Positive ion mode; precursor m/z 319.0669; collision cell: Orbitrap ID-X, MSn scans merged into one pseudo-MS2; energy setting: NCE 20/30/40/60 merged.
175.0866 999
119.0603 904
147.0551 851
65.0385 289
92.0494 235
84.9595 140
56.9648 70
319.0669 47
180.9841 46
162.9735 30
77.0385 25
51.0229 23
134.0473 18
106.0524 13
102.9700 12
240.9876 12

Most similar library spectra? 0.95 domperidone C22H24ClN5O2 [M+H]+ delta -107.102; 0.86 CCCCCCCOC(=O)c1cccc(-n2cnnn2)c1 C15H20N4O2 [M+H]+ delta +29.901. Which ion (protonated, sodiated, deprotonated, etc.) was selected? [M+H]+. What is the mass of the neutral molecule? 318.0594. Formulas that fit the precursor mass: C13H18O5S2 (+0.2 ppm), C16H15ClN2OS (+0.8 ppm), C12H18Cl2F2O3 (-1.5 ppm), C12H14O10 (+2.9 ppm), C8H13F3N4O4S (-4.2 ppm); 39 CHNOPSFCl formulas within 5 ppm. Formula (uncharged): C16H15ClN2OS. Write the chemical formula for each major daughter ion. 175.0866 C10H11N2O+; 147.0551 C8H7N2O+; 119.0603 C7H7N2+. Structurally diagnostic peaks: 77.0385 = phenyl. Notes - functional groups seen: thioether; benzene ring; imidazole; aryl chloride. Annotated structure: O=c1[nH]c2ccccc2n1CCCSc1ccc(Cl)cc1.
